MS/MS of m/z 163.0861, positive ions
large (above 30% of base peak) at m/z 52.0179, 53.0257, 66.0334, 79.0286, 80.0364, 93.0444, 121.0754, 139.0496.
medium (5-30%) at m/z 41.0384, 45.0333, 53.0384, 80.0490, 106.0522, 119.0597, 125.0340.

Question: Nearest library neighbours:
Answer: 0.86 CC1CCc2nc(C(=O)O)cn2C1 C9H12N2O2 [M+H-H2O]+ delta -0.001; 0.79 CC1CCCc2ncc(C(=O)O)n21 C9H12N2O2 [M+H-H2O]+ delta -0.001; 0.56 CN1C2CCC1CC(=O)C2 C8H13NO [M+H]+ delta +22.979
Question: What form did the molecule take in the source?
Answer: [M+H-H2O]+
Question: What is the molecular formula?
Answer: C9H12N2O2
Question: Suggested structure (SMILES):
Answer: CC1CCCc2nc(C(=O)O)cn21
Question: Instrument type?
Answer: Orbitrap ID-X
Question: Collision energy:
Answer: 60% (normalized)
